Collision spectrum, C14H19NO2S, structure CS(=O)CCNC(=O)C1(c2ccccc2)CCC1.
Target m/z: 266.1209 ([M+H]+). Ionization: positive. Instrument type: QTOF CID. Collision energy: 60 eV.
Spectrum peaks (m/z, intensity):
ProductMz | 103.055 | 91.055 | 77.039 | 115.055 | 116.062 | 117.070 | 129.071 | 128.063
relative abundance | 100 | 78 | 25 | 22 | 13 | 9 | 7 | 5
label | C8H7+ | C7H7+ | C6H5+ | C9H7+ | C9H8+ | C9H9+ | C10H9+ | C10H8+
Collision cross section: 159.7
